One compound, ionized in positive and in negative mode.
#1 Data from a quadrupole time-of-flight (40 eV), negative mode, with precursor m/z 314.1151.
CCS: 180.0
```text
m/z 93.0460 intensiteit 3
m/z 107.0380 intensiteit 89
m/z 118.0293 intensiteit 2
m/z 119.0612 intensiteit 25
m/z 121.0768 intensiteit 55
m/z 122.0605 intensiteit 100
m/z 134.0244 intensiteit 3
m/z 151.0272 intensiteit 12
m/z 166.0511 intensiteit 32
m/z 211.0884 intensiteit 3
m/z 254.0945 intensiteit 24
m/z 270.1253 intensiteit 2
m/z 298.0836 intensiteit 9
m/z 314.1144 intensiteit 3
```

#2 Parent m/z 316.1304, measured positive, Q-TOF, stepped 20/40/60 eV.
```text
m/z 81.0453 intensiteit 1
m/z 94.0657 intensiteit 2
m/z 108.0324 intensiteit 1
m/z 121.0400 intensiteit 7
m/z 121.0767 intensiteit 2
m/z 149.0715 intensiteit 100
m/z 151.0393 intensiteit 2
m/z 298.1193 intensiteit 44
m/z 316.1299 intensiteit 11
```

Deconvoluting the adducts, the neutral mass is 315.1224 from 314.1151 as [M-H]-, 315.1231 from 316.1304 as [M+H]+.
FORMULA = C16H17N3O4
FRAGMENTS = from the [M+H]+ precursor, 298.1193 C16H16N3O3+, 149.0715 C8H9N2O+, 121.0400 C6H5N2O+
SMILES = COc1cc(NC(=O)c2cnn3c2CCCC3)ccc1C(=O)O
